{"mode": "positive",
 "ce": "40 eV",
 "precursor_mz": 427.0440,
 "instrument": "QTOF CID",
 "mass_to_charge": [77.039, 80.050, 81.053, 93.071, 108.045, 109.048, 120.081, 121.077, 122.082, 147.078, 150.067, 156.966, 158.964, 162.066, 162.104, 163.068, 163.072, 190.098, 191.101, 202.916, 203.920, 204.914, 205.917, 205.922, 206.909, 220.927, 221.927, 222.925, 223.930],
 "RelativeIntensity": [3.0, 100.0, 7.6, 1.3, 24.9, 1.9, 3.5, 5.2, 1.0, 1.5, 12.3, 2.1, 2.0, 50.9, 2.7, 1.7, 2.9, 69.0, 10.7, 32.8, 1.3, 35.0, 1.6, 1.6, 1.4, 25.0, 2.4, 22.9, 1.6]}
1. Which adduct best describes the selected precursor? [M+NH4]+
2. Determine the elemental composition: C16H16BrN3O3S
3. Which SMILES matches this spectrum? CC(C)(c1noc(C2(C#N)CCC2)n1)S(=O)(=O)c1ccc(Br)cc1
